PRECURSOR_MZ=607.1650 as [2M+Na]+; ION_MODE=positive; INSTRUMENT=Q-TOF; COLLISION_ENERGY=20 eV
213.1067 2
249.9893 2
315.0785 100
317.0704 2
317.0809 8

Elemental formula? C14H16N2O3S
Annotated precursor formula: C28H32N4NaO6S2+
